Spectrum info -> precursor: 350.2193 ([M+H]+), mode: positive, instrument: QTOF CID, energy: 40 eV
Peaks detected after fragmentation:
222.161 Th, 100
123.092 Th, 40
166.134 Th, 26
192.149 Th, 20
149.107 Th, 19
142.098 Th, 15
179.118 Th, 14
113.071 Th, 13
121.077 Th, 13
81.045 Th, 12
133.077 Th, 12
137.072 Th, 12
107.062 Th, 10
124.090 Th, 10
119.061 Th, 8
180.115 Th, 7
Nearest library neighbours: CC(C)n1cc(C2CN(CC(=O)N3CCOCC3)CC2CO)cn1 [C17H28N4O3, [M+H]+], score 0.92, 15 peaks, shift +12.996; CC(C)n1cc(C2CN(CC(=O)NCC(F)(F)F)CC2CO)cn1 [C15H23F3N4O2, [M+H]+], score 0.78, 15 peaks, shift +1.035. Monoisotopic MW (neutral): 349.2114. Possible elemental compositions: C17H27N5O3 (+1.8 ppm), C12H28ClN9O (+4.3 ppm), C11H28N9O2P (+4.8 ppm), C15H24FN9 (-5.3 ppm); 19 CHNOPSFCl formulas within 10 ppm. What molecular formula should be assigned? C17H27N5O3. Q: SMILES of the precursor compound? CC(C)n1cc(C2CN(CC(=O)N3CCNC(=O)C3)CC2CO)cn1.
